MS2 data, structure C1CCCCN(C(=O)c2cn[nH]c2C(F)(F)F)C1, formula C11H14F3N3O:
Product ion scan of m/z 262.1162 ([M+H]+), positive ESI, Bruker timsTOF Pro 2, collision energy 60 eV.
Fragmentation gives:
strong (>30%): 120.020 [C5H2N3O+]
medium (5-30%): 87.004 98.004 115.994 125.015 [C5H2FN2O+] 143.006 [C5HF2N2O+] 145.021 [C5H3F2N2O+] 163.012 [C5H2F3N2O+]
